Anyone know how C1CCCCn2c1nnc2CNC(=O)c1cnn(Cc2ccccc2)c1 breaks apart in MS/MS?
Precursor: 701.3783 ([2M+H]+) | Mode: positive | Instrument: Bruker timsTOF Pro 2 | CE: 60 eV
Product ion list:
91.0550 11 C7H7+
150.1025 16 C8H12N3+
185.0716 74 C11H9N2O+
351.1921 100 C19H23N6O+
